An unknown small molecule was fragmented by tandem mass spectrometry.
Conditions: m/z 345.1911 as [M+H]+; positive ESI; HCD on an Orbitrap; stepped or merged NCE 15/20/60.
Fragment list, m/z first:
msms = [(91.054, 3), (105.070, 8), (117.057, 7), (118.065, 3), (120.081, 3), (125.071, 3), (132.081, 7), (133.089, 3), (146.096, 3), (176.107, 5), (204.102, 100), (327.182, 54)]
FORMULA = C18H24N4O3
SMILES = n1(C)nccc1C(O)CNC(=O)c1ccc(N2CCOCC2)c(C)c1
